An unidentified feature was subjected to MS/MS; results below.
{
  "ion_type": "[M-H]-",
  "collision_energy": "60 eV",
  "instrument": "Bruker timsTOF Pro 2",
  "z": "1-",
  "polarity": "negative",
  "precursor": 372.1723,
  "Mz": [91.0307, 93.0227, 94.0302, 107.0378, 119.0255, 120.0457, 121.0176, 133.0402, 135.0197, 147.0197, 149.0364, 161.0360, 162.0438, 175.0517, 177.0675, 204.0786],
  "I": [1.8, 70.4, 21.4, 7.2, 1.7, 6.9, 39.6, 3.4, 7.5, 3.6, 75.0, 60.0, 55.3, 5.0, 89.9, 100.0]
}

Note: [M-H]- assumed; M = 372.1723 + 1.0073 = 373.1796 Da.
Of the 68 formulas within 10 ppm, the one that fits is C23H23N3O2 (+1.5 ppm, RDBE 14).
Peak-by-peak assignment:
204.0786 C10H10N3O2-, loss of C13H12
177.0675 C9H9N2O2-, loss of C14H13N
161.0360 C8H5N2O2-, loss of C15H17N
149.0364 C7H5N2O2-, loss of C16H17N
93.0227 C5H3NO-, loss of C18H19N2O
Which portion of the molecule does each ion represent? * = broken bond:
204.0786 *N1CCN(C(=O)c2ccc(O)nc2)CC1
93.0227 *c1ccc(O)nc1
The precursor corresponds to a C23H23N3O2 species with structure O=C(c1ccc(O)nc1)N1CCN(C(c2ccccc2)c2ccccc2)CC1.
